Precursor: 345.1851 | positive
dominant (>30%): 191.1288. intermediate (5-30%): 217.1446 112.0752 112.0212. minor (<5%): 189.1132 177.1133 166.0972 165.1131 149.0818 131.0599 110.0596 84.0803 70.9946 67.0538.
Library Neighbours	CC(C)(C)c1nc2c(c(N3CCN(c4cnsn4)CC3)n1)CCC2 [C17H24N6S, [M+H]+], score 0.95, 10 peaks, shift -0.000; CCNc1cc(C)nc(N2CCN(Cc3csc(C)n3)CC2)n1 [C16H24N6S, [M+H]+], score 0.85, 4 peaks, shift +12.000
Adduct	[M+H]+
Neutral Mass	344.1783
Candidate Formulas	C17H24N6S (-1.4 ppm), C19H27F3S (-2.1 ppm), C12H27F2N4O3P (-3.1 ppm); 24 CHNOPSFCl formulas within 5 ppm
Formula	C17H24N6S
Fragments	217.1446 C12H17N4+, 191.1288 C10H15N4+, 165.1131 C8H13N4+, 149.0818 C7H9N4+, 112.0212 C5H6NS+, 84.0803 C5H10N+
Smiles	Cc1nc(CN2CCN(c3nccc(N4CCCC4)n3)CC2)cs1
Name	2-{4-[(2-methyl-1,3-thiazol-4-yl)methyl]piperazin-1-yl}-4-(pyrrolidin-1-yl)pyrimidine
Instrument	Orbitrap ID-X
Collision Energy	NCE 60%
